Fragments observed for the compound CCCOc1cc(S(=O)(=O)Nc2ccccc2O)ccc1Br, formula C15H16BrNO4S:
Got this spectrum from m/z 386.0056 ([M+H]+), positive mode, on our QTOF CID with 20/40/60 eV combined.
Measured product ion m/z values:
80.050 [6] = C5H6N+
108.044 [7] = C6H6NO+
109.053 [100] = C6H7NO+
142.950 [4] = C5H4Br+
234.906 [5] = C6H4BrO3S+
276.953 [5] = C9H10BrO3S+
